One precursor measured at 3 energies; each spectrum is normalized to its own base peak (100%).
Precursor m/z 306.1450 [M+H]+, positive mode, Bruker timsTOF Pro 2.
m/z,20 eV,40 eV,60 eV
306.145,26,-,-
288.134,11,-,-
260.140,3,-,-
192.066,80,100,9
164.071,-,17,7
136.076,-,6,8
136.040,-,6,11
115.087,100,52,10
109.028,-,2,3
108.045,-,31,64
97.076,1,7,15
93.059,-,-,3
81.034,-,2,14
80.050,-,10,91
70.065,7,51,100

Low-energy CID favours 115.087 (C5H11N2O+), whereas high-energy CID favours 70.065 (C4H8N+).
{"fragments": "288.134 C15H18N3O3+, 192.066 C10H10NO3+, 164.071 C9H10NO2+, 136.040 C7H6NO2+, 115.087 C5H11N2O+, 108.045 C6H6NO+, 97.076 C5H9N2+, 81.034 C5H5O+", "formula": "C15H19N3O4", "smiles": "CCC(=O)Nc1ccc(O)c(C(=O)NC2CCCNC2=O)c1"}
